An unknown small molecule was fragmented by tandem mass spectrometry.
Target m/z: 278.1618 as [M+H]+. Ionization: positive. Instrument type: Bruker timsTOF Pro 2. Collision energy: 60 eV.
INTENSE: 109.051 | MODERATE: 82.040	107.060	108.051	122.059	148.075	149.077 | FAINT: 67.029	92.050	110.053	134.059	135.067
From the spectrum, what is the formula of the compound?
C13H19N5O2
Assigned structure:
COCCC1COCCN1c1cc(C)nc2ncnn12
